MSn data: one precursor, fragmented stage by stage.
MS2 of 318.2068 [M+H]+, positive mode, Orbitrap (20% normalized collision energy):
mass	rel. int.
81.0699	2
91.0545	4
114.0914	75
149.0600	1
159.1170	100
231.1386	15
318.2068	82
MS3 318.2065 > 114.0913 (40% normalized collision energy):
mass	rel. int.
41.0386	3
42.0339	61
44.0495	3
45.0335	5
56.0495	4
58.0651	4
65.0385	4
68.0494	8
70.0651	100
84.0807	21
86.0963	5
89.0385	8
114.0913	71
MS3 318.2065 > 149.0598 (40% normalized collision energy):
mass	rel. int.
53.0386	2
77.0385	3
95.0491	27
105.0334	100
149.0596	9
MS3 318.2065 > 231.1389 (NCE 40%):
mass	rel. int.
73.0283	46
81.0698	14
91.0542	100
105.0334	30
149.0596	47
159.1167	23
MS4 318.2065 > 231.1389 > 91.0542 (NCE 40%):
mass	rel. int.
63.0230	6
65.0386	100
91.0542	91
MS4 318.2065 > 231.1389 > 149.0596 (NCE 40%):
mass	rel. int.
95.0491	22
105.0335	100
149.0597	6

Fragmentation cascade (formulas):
C19H28NO3+ -(C13H16O2)-> C6H12NO+
C19H28NO3+ -(C10H19NO)-> C9H9O2+
C19H28NO3+ -(C4H9NO)-> C15H19O2+ -(C8H12O2)-> C7H7+
C19H28NO3+ -(C4H9NO)-> C15H19O2+ -(C6H10)-> C9H9O2+
Which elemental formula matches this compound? C19H27NO3
Structure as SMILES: c1(C2(C(=O)OCCN3CCOCC3)CCCCC2)ccccc1
